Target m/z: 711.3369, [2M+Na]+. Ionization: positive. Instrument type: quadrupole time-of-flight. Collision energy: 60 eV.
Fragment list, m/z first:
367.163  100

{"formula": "C19H24N2O4", "fragments": "367.163 C19H24N2NaO4+"}
